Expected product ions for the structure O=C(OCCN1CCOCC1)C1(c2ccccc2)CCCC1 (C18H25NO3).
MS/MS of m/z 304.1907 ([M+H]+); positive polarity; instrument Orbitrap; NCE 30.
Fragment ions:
s [30-100%]: [114.0911 [C6H12NO+] / 145.1009 [C11H13+]]
m [5-30%]: [91.0541 [C7H7+] / 217.1221 [C14H17O2+] / 304.1901 [C18H26NO3+]]
w [0-5%]: [67.0540 [C5H7+] / 73.0283 [C3H5O2+]]
